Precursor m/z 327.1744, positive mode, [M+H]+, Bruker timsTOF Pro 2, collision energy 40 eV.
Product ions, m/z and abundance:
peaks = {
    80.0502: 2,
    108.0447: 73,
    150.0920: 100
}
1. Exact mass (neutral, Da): 326.1664
2. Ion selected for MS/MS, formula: C16H27N2O3S+
3. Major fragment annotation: 150.0920 C9H12NO+, 108.0447 C6H6NO+
4. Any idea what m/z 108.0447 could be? C6H6NO+
5. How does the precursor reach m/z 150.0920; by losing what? C7H15NO2S
6. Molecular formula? C16H26N2O3S
7. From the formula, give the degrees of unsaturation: 5
8. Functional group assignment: amide; sulfone
9. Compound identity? N-[(1R,2R)-2-methanesulfonylcyclohexyl]-2-methyl-1-(propan-2-yl)-1H-pyrrole-3-carboxamide
10. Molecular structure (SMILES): Cc1c(C(=O)NC2CCCCC2S(C)(=O)=O)ccn1C(C)C
